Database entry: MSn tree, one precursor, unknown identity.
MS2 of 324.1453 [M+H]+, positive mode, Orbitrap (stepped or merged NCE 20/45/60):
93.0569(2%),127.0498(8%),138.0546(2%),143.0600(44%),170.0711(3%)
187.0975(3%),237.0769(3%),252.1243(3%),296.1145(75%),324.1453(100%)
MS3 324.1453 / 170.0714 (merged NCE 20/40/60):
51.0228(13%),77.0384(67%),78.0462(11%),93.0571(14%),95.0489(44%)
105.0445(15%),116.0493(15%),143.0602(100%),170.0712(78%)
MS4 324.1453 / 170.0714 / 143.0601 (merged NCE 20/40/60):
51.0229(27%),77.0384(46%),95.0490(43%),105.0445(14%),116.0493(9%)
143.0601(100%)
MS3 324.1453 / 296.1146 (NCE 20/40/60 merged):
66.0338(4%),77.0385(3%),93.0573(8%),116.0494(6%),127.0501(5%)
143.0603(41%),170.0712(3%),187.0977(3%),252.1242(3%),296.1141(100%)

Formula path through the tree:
C17H18N5O2+, minus C7H10N2O2 gives C10H8N3+, minus CHN gives C9H7N2+
C17H18N5O2+, minus C2H4 gives C15H14N5O2+
1. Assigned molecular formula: C17H17N5O2
2. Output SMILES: CCOC(=O)c1cnn(-c2cc(Nc3ccccc3)ncn2)c1C
